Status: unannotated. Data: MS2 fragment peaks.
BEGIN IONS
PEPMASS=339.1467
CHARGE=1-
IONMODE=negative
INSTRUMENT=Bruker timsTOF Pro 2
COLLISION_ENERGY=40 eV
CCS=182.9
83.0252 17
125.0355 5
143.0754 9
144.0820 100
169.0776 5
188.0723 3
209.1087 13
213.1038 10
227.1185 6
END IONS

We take [M-H]-, so the intact neutral weighs 339.1467 + 1.0073 = 340.1540 Da.
Candidate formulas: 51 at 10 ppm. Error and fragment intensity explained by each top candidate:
C11H20N10OS -0.7 ppm, 100%
C18H20N4O3 +1.3 ppm, 100%
C13H21ClN8O +3.8 ppm, 100%
Coverage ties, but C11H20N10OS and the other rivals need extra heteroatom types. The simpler C18H20N4O3 is right (+1.3 ppm; RDBE 11).
Here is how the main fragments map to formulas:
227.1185 C14H15N2O-, loss of C4H4N2O2
213.1038 C13H13N2O-, loss of C5H6N2O2
209.1087 C14H13N2-, loss of C4H6N2O3
169.0776 C11H9N2-, loss of C7H10N2O3
144.0820 C10H10N-, loss of C8H9N3O3
143.0754 C10H9N-, loss of C8H10N3O3
125.0355 C5H5N2O2-, loss of C13H14N2O
83.0252 C3H3N2O-, loss of C15H16N2O2
Fragment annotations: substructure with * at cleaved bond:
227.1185 *CCN(C*)C(=O)c1cc2c(C)cc(C)cc2[nH]1
144.0820 *c1cc2c(C)cc(C)cc2[nH]1
143.0754 *c1cc2c(C)cc(C)cc2[nH]1
83.0252 *c1nnc(C)o1
Best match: Cc1cc(C)c2cc(C(=O)N3CCOC(c4nnc(C)o4)C3)[nH]c2c1 [C18H20N4O3]
A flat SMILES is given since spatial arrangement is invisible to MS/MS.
